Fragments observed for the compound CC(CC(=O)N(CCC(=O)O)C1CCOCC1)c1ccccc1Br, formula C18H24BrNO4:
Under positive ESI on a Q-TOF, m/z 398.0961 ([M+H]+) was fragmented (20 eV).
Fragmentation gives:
174.113, 100
182.981, 23
398.097, 17
380.086, 12
114.092, 9
196.996, 7
314.039, 7
224.991, 7
156.102, 4
296.028, 2
102.056, 2
